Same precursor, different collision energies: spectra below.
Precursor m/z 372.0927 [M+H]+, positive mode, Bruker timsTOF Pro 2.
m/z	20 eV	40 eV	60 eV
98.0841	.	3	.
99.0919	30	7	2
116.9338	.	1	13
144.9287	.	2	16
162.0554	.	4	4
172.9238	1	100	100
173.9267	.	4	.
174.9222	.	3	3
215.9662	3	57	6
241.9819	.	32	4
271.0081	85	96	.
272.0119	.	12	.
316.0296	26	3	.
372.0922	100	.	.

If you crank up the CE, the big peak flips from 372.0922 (C15H23BrN3O3+) to 172.9238 (C5H2BrO2+).
formula	C15H22BrN3O3
smiles	CC(C)(C)NC(=O)CN1CCN(C(=O)c2coc(Br)c2)CC1
